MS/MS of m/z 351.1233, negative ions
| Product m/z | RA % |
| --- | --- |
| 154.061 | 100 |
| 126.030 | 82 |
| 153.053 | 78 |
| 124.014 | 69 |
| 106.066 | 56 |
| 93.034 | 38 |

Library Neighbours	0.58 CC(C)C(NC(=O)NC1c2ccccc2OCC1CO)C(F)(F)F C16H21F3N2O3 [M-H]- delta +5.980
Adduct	[M+Cl]-
Candidate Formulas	C16H20N4O3 (+1.1 ppm), C9H26ClN6O2P (-1.4 ppm), C12H25FO8 (+1.7 ppm); 18 CHNOPSFCl formulas within 5 ppm
Formula	C16H20N4O3
Fragments	106.066 C7H8N-
Smiles	c1ccc(C)c(NC(=O)Nc2cnc(OCC)nc2OCC)c1
Instrument	Orbitrap ID-X
Collision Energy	NCE 60%
